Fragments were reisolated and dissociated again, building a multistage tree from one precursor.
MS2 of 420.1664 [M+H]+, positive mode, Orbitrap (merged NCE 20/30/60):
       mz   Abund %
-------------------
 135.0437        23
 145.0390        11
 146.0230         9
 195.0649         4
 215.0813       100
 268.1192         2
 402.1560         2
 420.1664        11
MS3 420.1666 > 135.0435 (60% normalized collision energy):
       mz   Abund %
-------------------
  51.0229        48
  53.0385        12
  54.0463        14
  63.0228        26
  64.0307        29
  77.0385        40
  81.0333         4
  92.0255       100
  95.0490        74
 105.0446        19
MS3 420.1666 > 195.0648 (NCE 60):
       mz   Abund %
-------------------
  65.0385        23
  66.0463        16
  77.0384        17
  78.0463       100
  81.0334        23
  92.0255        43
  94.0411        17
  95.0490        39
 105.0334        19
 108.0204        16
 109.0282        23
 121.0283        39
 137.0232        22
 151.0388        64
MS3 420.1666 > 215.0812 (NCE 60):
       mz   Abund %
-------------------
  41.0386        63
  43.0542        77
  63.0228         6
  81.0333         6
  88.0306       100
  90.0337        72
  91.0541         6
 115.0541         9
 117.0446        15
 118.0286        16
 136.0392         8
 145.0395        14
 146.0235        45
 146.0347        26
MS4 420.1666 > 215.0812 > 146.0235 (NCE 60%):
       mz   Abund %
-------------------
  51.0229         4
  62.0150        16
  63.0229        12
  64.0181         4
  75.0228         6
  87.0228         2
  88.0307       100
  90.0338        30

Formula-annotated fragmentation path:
C22H22N5O4+ -(C10H11N3O2)-> C12H11N2O2+ -(C4H7N)-> C8H4NO2+
Best-fit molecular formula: C22H21N5O4. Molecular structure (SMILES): COc1ccc(-c2nc(CNC(=O)c3ccc(-c4noc(C(C)C)n4)cc3)no2)cc1. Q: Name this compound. N-{[5-(4-METHOXYPHENYL)-1,2,4-OXADIAZOL-3-YL]METHYL}-4-[5-(PROPAN-2-YL)-1,2,4-OXADIAZOL-3-YL]BENZAMIDE.
